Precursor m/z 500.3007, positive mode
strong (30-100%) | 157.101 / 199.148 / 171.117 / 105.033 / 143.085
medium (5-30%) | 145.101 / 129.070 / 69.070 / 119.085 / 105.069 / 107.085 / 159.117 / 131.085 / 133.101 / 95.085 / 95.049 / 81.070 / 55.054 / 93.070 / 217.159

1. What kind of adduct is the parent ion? [M+NH4]+
2. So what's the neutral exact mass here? 482.2668
3. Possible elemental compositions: C29H38O6 (+0.1 ppm), C25H35ClN8 (-0.9 ppm), C16H37F3N6O7 (-1.5 ppm); 69 CHNOPSFCl formulas within 5 ppm
4. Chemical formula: C29H38O6
5. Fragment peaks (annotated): 199.148 C15H19+; 171.117 C13H15+; 157.101 C12H13+; 145.101 C11H13+; 143.085 C11H11+; 129.070 C10H9+; 105.033 C7H5O+; 69.070 C5H9+
6. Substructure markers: 105.033 = benzoyl
7. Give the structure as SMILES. CC(=O)OC1C(OC(=O)c2ccccc2)C2C(C)(C)CC(=O)CC2(C)C23CCC(C)(C2)C(O)CC13
8. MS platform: Orbitrap ID-X
9. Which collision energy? NCE 60%
